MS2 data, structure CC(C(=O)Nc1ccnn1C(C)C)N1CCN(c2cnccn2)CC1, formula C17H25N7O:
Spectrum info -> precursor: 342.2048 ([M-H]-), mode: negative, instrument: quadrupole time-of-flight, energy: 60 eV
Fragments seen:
high (30-100%): 82.0419, 94.0419, 108.0205. mid (5-30%): 108.0568, 136.0522. low (0-5%): 120.0583, 178.0975.
CCS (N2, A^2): 190.2
